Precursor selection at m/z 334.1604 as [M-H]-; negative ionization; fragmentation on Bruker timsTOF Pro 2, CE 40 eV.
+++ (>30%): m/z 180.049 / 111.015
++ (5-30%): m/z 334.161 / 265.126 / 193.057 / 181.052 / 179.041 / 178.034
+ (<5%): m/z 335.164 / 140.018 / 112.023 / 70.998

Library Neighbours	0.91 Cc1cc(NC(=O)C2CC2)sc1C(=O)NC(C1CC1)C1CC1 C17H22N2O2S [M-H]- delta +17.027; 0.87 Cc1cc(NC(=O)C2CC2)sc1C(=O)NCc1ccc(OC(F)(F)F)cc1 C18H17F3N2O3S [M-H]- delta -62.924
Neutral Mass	335.1667
Formula	C17H25N3O2S
Fragments	180.049 C9H10NOS-, 179.041 C9H9NOS-, 111.015 C5H5NS-
Groups	amide; tertiary amine; thiophene
Smiles	Cc1cc(NC(=O)C2CC2)sc1C(=O)NCC(C1CC1)N(C)C
